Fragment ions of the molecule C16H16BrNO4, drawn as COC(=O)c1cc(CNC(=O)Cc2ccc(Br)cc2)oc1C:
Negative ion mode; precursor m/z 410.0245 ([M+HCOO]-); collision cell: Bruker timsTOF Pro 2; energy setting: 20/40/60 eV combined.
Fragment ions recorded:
[78.9195;1000,136.0390;33,168.9660;827,364.0190;305]
